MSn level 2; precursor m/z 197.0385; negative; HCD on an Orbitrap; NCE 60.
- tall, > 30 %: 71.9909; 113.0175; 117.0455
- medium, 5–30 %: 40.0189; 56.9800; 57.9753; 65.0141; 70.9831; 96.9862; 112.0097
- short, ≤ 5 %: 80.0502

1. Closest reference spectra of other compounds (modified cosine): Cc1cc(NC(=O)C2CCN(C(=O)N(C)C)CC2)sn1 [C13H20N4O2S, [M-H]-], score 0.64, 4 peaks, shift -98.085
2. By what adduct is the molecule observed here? [M-H]-
3. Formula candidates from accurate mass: C6H12FO4P (+0.3 ppm), C7H12ClFO3 (-0.6 ppm), C8H10N2O2S (-2.6 ppm), C5H8F2N2O4 (+2.8 ppm), C6H4F2N6 (-3.9 ppm)
4. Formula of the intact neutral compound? C8H10N2O2S
5. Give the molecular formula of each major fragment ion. 113.0175 C4H5N2S-, 112.0097 C4H4N2S-, 96.9862 C3HN2S-, 40.0189 C2H2N-
